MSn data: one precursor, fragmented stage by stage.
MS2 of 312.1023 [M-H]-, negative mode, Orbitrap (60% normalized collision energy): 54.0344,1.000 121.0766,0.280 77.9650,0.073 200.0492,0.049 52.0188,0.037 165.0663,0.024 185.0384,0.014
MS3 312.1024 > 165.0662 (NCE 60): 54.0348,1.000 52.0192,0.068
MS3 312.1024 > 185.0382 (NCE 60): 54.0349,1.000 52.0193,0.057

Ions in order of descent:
C13H18N3O4S- -(C6H9NO2)-> C7H9N2O2S-
Question: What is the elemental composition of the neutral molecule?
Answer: C13H19N3O4S
Question: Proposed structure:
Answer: Cn1nc(C2CC2)cc1S(=O)(=O)N1CCCC1(C)C(=O)O
